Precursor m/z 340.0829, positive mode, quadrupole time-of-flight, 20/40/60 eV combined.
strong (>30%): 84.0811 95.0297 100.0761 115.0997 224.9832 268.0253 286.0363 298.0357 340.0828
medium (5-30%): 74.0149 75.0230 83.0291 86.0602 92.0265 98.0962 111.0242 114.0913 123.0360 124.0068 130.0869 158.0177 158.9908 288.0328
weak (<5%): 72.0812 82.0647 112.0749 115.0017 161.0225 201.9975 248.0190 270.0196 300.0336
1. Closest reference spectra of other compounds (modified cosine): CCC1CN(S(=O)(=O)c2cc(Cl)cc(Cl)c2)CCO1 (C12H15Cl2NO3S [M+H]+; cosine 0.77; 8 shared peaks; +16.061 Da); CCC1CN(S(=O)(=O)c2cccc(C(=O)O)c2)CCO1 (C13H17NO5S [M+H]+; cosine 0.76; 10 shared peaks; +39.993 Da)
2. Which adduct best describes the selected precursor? [M+H]+
3. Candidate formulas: C13H16F3NO4S (+1.2 ppm), C14H9F4N5O (+3.8 ppm), C19H14FNO2S (+7.9 ppm); 86 CHNOPSFCl formulas within 10 ppm
4. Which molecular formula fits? C13H16F3NO4S
5. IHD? 5
6. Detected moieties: sulfonamide, benzene ring, morpholine, trifluoromethyl
7. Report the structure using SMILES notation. CCC1CN(S(=O)(=O)c2ccccc2OC(F)(F)F)CCO1
